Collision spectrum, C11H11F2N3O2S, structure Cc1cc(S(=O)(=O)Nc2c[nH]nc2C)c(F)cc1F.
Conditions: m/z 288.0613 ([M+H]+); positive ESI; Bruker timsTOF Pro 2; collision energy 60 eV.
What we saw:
Tall [>30%] at m/z 96.0562 / 127.0352 / 70.0530.
Medium [5-30%] at m/z 107.0299 / 95.0289 / 101.0201 / 97.0647 / 69.0454.
